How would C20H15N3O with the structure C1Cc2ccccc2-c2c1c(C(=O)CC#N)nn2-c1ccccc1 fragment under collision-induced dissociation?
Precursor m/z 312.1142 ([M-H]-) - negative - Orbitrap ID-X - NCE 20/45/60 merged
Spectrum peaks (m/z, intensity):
92.0499:109 218.0968:161 245.1081:718[C17H13N2-] 312.1140:999[C20H14N3O-]
